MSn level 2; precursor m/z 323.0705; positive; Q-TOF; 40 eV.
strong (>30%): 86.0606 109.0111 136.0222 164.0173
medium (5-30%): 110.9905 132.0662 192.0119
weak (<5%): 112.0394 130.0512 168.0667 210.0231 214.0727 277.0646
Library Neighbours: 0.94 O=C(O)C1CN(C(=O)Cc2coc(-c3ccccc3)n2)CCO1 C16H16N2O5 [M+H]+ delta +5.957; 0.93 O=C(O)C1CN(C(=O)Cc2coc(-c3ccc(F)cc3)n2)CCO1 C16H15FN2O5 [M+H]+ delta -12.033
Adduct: [M+H]+
Neutral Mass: 322.0623
Formula: C14H14N2O5S
Smiles: O=C(O)C1COCCN1C(=O)Cc1coc(-c2cccs2)n1
